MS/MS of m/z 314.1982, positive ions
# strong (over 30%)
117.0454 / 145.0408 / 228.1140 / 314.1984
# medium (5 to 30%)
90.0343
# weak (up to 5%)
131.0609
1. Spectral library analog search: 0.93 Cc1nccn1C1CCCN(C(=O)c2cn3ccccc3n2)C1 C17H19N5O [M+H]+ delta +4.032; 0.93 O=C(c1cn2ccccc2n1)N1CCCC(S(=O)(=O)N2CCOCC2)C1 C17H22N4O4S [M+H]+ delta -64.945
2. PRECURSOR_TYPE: [M+H]+
3. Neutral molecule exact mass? 313.1903
4. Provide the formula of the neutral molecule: C17H23N5O
5. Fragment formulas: 228.1140 C13H14N3O+, 145.0408 C8H5N2O+, 117.0454 C7H5N2+, 90.0343 C6H4N+
6. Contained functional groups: amide; secondary amine; tertiary amine; benzene ring; piperidine; piperazine; pyrazole
7. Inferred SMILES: O=C(c1cccc2[nH]ncc12)N1CCCC(N2CCNCC2)C1
8. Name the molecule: 4-[3-(piperazin-1-yl)piperidine-1-carbonyl]-1H-indazole
9. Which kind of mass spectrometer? Bruker timsTOF Pro 2
10. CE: 20/40/60 eV combined
11. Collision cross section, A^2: 173.6
